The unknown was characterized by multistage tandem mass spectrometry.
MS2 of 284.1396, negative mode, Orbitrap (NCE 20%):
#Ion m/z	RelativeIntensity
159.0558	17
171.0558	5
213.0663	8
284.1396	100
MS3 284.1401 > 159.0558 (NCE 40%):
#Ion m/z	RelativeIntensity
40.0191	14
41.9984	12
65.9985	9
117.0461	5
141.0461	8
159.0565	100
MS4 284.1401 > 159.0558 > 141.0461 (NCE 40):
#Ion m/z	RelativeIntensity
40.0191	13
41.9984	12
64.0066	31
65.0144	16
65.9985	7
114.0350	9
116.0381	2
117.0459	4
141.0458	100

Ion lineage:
C16H18N3O2- -(C7H11NO)-> C9H7N2O- -(H2O)-> C9H5N2-
adduct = [M-H]-
formula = C16H19N3O2
smiles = CC1CC1NC(=O)CCCc1nc2ccccc2c(=O)[nH]1
